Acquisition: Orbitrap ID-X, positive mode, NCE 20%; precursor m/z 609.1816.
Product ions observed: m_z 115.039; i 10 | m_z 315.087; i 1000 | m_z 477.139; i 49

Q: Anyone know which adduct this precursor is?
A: [M+H]+
Q: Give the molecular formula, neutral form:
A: C28H32O15
Q: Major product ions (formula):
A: 477.139 C23H25O11+; 315.087 C17H15O6+
Q: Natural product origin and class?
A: Shikimates and Phenylpropanoids; Isoflavonoids; Isoflavones
Q: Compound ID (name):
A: Kakkalide
Q: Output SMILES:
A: c1cc(OC)ccc1-c1coc2cc(OC3OC(COC4OCC(O)C(O)C4O)C(O)C(O)C3O)c(OC)c(O)c2c1=O
Q: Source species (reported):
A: Pueraria montana
